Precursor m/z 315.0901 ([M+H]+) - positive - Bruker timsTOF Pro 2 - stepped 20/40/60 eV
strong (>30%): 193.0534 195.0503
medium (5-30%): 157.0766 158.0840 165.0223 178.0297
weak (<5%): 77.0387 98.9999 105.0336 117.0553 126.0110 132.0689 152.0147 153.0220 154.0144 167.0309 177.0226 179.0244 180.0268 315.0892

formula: C17H15ClN2O2
groups: ester; benzene ring; imidazole; aryl chloride
name: 1-(5-chloro-1-methyl-1H-1,3-benzodiazol-2-yl)ethyl benzoate
smiles: CC(OC(=O)c1ccccc1)c1nc2cc(Cl)ccc2n1C
